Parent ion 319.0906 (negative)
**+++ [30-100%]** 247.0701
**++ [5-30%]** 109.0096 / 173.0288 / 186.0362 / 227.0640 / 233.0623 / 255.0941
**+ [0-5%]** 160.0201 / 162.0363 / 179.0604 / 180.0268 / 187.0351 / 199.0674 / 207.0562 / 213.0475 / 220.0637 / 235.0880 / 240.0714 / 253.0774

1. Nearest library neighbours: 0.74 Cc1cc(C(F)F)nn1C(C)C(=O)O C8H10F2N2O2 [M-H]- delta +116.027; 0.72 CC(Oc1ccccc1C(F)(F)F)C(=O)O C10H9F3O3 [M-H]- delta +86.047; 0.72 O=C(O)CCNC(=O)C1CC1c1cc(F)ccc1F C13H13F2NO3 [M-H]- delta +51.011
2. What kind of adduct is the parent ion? [M-H]-
3. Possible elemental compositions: C10H22ClFN2O4S (+1.9 ppm), C16H14F2N2O3 (+2.0 ppm), C20H17O2P (+3.9 ppm), C16H17ClF4 (+7.5 ppm); 70 CHNOPSFCl formulas within 10 ppm
4. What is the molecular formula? C16H14F2N2O3
5. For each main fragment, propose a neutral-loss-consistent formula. 255.0941 C15H12FN2O-, 247.0701 C13H9F2N2O-, 235.0880 C15H11N2O-, 213.0475 C12H6FN2O-, 109.0096 C6H2FO-
6. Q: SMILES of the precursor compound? OC(=O)c1cnc(C=Cc2c(F)ccc(O)c2F)nc1C(C)C
7. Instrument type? Bruker timsTOF Pro 2
8. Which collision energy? 40 eV
9. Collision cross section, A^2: 181.9
